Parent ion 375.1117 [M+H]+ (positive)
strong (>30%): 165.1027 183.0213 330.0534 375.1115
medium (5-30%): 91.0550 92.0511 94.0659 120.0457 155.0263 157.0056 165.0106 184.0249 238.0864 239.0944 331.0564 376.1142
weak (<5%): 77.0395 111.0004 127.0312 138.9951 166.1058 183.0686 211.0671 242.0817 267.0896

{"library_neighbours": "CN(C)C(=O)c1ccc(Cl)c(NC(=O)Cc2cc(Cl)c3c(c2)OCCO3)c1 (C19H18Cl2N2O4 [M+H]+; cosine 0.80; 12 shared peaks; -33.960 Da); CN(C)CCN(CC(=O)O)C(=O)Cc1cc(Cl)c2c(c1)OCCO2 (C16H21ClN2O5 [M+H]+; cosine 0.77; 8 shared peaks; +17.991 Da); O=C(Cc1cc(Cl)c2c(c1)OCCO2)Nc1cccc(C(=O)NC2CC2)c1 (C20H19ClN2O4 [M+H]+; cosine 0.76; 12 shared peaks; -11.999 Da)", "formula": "C19H19ClN2O4", "fragments": "330.0534 C17H13ClNO4+; 183.0213 C9H8ClO2+; 165.1027 C9H13N2O+", "diagnostic_ions": "91.0550 = benzyl/tropylium; 77.0395 = phenyl", "rdbe": "11", "smiles": "CCNC(=O)c1cccc(NC(=O)Cc2cc(Cl)c3c(c2)OCCO3)c1", "name": "3-[2-(8-chloro-2,3-dihydro-1,4-benzodioxin-6-yl)acetamido]-N-ethylbenzamide", "instrument": "Bruker timsTOF Pro 2", "collision_energy": "stepped 20/40/60 eV", "ccs": "199.5"}
